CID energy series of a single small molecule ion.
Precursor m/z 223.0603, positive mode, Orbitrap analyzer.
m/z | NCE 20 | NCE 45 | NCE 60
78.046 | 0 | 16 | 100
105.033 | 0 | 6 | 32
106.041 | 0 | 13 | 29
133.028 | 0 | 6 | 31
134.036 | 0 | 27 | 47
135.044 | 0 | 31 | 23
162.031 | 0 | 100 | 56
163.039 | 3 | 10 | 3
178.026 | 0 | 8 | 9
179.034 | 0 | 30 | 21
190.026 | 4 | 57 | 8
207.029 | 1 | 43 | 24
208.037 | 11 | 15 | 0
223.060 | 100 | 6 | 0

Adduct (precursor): [M+H]+. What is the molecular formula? C11H10O5. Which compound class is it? Phenylpropanoids and polyketides > Coumarins and derivatives > Hydroxycoumarins. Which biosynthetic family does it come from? Shikimates and Phenylpropanoids > Coumarins > Simple coumarins. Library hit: Isofraxidin. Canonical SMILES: c1(OC)c(O)c(OC)cc2ccc(=O)oc12. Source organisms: Eleutherococcus senticosus, Artemisia minor, Artemisia annua, Toona ciliata and others.
